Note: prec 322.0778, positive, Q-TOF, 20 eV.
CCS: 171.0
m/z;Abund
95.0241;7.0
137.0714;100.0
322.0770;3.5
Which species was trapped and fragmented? [M+H]+. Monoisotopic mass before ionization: 321.0703. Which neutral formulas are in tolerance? C15H16ClN3OS (+0.8 ppm), C13H15N5OS2 (-4.0 ppm), C10H18F3NO3S2 (+7.8 ppm); 73 CHNOPSFCl formulas within 10 ppm. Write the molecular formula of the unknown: C15H16ClN3OS. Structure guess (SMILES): C1CN(C(=O)c2ccn(C(C)C)n2)c2cc(Cl)ccc2S1.
